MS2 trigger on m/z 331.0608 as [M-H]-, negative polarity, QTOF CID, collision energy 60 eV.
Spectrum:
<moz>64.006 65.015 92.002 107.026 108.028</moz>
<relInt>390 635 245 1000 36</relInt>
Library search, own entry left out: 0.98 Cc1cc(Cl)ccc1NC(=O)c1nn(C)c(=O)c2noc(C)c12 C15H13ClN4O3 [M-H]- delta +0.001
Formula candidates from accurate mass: C7H15Cl2FN8O2 (+0.5 ppm), C15H13ClN4O3 (+1.4 ppm), C16H13F5S (+6.8 ppm), C18H17FOS2 (-7.3 ppm); 99 CHNOPSFCl formulas within 10 ppm
So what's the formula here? C15H13ClN4O3
Library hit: N-(3-chloro-2-methylphenyl)-3,6-dimethyl-7-oxo-6H,7H-[1,2]oxazolo[3,4-d]pyridazine-4-carboxamide
Predicted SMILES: Cc1c(Cl)cccc1NC(=O)c1nn(C)c(=O)c2noc(C)c12
